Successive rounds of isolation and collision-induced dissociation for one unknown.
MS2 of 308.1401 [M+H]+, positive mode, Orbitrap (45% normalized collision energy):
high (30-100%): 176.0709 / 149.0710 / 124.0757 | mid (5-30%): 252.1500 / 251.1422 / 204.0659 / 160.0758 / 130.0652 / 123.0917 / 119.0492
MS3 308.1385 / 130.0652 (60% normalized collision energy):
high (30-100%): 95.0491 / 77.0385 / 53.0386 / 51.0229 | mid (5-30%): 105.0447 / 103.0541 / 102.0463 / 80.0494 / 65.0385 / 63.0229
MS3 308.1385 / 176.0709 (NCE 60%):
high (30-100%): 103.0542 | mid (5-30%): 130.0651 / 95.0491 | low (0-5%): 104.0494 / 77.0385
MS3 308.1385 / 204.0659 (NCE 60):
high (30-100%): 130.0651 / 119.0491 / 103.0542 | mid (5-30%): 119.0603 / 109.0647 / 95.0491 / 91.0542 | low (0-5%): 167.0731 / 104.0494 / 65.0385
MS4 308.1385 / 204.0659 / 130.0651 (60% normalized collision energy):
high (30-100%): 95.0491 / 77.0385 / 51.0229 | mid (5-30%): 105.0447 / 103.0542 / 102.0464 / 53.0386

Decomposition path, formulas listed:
C18H18N3O2+, minus C9H10N2O2 gives C9H8N+
Molecular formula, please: C18H17N3O2
Structure, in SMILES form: c1(NC(=O)c2ncoc2-c2ccc(C)cc2)cc(C)nc(C)c1
